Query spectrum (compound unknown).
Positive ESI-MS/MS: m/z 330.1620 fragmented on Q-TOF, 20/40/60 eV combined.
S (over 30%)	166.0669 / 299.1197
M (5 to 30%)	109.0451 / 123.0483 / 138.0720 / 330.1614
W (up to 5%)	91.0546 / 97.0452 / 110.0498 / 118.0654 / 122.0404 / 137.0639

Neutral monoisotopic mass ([M+H]+): 330.1620 - 1.0073 = 329.1547 Da
Taking C18H20FN3O2 from the 43 candidates at 10 ppm (+2.3 ppm error, RDBE 10).
Here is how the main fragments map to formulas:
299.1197 C17H16FN2O2+, loss of methylamine (CH5N)
166.0669 C9H9FNO+, loss of C9H12N2O
138.0720 C8H9FN+, loss of C10H12N2O2
123.0483 C7H6FN+, loss of C11H15N2O2
122.0404 C7H5FN+, loss of C11H16N2O2
118.0654 C8H8N+, loss of C10H13FN2O2
109.0451 C7H6F+, loss of C11H15N3O2; fluorobenzyl
97.0452 C6H6F+, loss of C12H15N3O2
91.0546 C7H7+, loss of C11H14FN3O2
Fragment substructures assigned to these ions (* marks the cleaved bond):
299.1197 *C(=O)c1ccc(C)c(NC(=O)c2ccc(N(C)C)c(F)c2)c1
166.0669 *C(=O)c1ccc(N(C)C)c(F)c1
138.0720 *c1ccc(N(C)C)c(F)c1
118.0654 *c1ccc(N(C)C)c(*)c1
Compound: CNC(=O)c1ccc(C)c(NC(=O)c2ccc(N(C)C)c(F)c2)c1; Formula: C18H20FN3O2
